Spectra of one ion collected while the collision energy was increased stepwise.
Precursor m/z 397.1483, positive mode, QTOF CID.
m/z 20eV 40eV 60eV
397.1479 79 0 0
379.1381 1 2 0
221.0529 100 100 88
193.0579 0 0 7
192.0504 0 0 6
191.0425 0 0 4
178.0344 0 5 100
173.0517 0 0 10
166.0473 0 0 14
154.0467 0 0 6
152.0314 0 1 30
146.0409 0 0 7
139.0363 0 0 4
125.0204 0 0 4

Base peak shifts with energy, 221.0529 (C11H7F2N2O+) first, then 178.0344 (C9H4F2N2+) at the top of the ramp.
Adduct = [M+H]+
Fragments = 221.0529 C11H7F2N2O+; 178.0344 C9H4F2N2+
Formula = C21H18F2N4O2
Smiles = Cc1cc(C(=O)Nc2ccc3c(c2)C(=O)N(C)CC3)nn1-c1ccc(F)cc1F
